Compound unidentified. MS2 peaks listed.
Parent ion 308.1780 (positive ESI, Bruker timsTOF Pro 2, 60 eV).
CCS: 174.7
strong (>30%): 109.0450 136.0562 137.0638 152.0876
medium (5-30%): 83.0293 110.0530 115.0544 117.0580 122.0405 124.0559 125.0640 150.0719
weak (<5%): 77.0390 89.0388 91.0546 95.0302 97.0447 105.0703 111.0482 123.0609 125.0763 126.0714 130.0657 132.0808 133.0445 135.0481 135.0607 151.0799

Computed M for [M+H]+: 308.1780 - 1.0073 = 307.1707
Of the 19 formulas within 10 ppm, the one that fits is C16H22FN3O2 (+3.6 ppm, RDBE 7).
Sub-formulas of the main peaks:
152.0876 C9H11FN+, loss of C7H12N2O2
137.0638 C8H8FN+, loss of C8H15N2O2
136.0562 C8H7FN+, loss of C8H16N2O2
110.0530 C7H7F+, loss of C9H16N3O2
109.0450 C7H6F+, loss of C9H17N3O2; fluorobenzyl
Product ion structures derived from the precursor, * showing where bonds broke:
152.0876 *C(C)Nc1ccc(F)c(C)c1
110.0530 *c1ccc(F)c(C)c1
109.0450 *c1ccc(F)c(C)c1
Correct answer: Cc1cc(NC(C)C(=O)N(C)CC(=O)NC2CC2)ccc1F with formula C16H22FN3O2
